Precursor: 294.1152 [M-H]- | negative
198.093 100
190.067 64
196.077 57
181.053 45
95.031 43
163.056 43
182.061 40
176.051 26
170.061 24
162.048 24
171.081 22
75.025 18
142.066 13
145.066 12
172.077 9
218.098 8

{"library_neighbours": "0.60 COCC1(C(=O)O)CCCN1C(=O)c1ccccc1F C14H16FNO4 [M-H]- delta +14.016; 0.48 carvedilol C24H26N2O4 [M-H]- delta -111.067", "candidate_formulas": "C15H18FNO4 (+1.7 ppm), C12H19F2NO5 (-2.2 ppm), C8H15F2N7O3 (+6.9 ppm); 27 CHNOPSFCl formulas within 10 ppm", "formula": "C15H18FNO4", "fragments": "198.093 C13H12NO-, 196.077 C13H10NO-, 190.067 C11H9FNO-", "smiles": "COC(C)(C(=O)N1CCCC1C(=O)O)c1ccccc1F", "instrument": "Bruker timsTOF Pro 2", "collision_energy": "40 eV", "ccs": "166.8"}
